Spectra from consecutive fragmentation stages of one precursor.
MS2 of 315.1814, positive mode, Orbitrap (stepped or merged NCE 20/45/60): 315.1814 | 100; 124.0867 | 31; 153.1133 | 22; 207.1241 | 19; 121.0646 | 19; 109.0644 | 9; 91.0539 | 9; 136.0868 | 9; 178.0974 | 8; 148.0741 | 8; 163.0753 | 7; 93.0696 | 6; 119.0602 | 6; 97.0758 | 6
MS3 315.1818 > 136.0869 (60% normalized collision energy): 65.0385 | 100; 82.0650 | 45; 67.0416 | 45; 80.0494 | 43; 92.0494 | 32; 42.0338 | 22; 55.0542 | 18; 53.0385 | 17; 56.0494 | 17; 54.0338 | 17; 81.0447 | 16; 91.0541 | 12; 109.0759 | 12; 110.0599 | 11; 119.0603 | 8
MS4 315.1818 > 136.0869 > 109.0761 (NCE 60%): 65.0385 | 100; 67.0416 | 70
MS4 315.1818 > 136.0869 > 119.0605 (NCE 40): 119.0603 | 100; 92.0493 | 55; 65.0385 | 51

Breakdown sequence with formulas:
C17H23N4O2+ -(C10H13NO2)-> C7H10N3+ -(CHN)-> C6H9N2+
C17H23N4O2+ -(C10H13NO2)-> C7H10N3+ -(H3N)-> C7H7N2+
{"adduct": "[M+H]+", "formula": "C17H22N4O2", "smiles": "Cc1cccc(OCCC(=O)Nc2cn[nH]c2C2CCNC2)c1"}
